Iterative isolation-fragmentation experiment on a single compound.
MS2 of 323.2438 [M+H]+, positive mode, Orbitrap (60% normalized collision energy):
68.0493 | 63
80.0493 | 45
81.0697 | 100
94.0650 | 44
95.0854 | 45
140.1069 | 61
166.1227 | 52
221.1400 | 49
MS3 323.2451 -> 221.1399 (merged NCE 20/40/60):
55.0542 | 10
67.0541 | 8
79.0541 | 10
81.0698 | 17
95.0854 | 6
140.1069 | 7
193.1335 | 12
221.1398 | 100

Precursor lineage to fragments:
C17H31N4O2+ -(C6H14O)-> C11H17N4O+
Formula:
C17H30N4O2
Please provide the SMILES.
CCOCc1nnc(N2CCC(C3CCOC3)C2)n1CC(C)C
Compound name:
3-(ethoxymethyl)-4-(2-methylpropyl)-5-[3-(oxolan-3-yl)pyrrolidin-1-yl]-4H-1,2,4-triazole
